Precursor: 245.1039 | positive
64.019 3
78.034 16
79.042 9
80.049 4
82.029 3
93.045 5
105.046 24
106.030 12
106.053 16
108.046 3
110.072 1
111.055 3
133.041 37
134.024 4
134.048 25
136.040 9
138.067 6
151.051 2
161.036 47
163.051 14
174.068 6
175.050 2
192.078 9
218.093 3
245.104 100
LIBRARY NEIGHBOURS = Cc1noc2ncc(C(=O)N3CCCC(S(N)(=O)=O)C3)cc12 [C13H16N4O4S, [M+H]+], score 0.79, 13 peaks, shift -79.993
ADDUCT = [M+H]+
CANDIDATE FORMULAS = C7H15F3N4S (-1.3 ppm), C12H12N4O2 (+2.4 ppm), C10H17N2O3P (-4.3 ppm), C7H12F4N4O (+7.8 ppm); 16 CHNOPSFCl formulas within 10 ppm
FORMULA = C12H12N4O2
GROUPS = amide, nitrile, pyridine
NAME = N-(2-cyanoethyl)-N,3-dimethyl-[1,2]oxazolo[5,4-b]pyridine-5-carboxamide
SMILES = Cc1noc2ncc(C(=O)N(C)CCC#N)cc12
INSTRUMENT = Bruker timsTOF Pro 2
COLLISION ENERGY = 20/40/60 eV combined
CCS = 156.7
